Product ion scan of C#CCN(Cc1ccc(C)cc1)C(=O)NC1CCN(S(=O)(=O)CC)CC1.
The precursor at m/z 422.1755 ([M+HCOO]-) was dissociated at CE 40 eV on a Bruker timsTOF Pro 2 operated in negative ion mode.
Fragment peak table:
m/z 201.103[1.000] 156.081[0.026] 108.011[0.032] 96.032[0.132] 93.001[0.536] 63.962[0.034]
Collision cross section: 215.0
